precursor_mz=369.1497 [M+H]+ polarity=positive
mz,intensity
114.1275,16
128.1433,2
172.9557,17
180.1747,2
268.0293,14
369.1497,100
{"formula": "C19H26Cl2N2O", "precursor_ion": "C19H27Cl2N2O+", "smiles": "CC(C)(C)CCN1CC2C(CNC(=O)c3cc(Cl)cc(Cl)c3)C2C1", "instrument": "Orbitrap ID-X", "collision_energy": "NCE 20%"}
